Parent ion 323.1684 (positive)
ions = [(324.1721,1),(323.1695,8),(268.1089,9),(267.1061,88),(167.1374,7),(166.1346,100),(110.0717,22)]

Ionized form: [M+H]+
Molecular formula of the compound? C16H20F2N4O
Main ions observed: 267.1061 C12H13F2N4O+; 110.0717 C5H8N3+
What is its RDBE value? 8
Please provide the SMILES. CC(C)(C)n1cc(NC(C)C(=O)Nc2ccc(F)cc2F)cn1
MS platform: Bruker timsTOF Pro 2
Which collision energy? 20 eV
Collision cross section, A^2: 179.8
